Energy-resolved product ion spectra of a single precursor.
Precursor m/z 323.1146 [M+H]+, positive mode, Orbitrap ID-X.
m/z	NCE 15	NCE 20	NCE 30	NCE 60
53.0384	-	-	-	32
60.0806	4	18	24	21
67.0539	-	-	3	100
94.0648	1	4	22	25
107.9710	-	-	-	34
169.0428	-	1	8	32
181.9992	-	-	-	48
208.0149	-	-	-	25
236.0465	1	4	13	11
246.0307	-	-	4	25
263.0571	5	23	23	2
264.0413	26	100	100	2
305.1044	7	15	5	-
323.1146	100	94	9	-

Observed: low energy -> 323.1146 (C12H18F3N4OS+) base peak; high energy -> 67.0539 (C5H7+) base peak.
Question: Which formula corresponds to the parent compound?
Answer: C12H17F3N4OS
Question: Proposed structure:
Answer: CCCNC(=O)C1CCCN(c2nc(C(F)(F)F)ns2)C1
